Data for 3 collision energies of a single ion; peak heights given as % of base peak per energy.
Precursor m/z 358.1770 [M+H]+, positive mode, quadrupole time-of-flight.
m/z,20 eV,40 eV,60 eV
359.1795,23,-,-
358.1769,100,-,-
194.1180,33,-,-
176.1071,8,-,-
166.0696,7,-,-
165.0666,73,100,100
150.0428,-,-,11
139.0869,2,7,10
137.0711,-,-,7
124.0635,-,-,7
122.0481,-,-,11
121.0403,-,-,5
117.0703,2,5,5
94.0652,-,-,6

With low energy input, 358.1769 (C19H24N3O4+) is the prominent product ion; with high energy input, 165.0666 (C8H9N2O2+) is.
Formula	C19H23N3O4
Smiles	Cc1cc(=O)n(C)cc1NC(=O)NC(CCC(=O)O)Cc1ccccc1
Name	4-{[(1,4-dimethyl-6-oxo-1,6-dihydropyridin-3-yl)carbamoyl]amino}-5-phenylpentanoic acid
